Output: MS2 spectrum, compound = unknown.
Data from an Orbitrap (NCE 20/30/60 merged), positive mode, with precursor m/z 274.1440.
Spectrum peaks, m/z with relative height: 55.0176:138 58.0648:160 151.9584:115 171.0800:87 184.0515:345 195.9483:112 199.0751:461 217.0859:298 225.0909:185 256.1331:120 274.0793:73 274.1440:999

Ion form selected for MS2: [M+H]+
MolecularFormula: C16H19NO3
NPClassifier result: Alkaloids / Tyrosine alkaloids
Which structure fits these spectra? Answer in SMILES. CN1CCC23C=CC(O)CC2Oc2c(O)ccc(c23)C1
State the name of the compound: Sanguinine
